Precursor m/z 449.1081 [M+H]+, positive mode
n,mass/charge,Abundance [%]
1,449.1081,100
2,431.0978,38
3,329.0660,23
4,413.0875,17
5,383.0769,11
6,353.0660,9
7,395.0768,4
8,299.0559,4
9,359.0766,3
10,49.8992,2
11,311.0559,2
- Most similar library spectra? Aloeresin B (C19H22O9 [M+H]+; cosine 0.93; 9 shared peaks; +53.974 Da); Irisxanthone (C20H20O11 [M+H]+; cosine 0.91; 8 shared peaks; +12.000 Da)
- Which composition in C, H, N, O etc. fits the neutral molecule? C21H20O11
- Biosynthetic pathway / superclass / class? Shikimates and Phenylpropanoids; Flavonoids; Flavones
- Which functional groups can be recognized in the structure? phenol, alcohol, benzene ring
- Translate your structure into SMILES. OC1C(c2c(O)cc(O)c3c(=O)cc(-c4ccc(O)c(O)c4)oc23)OC(CO)C(O)C1O
- Putative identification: Orientin
- Natural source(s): Passiflora incarnata, Vitex polygama, Trollius chinensis and 90 more
- Instrument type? Orbitrap ID-X
- Which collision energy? NCE 20%
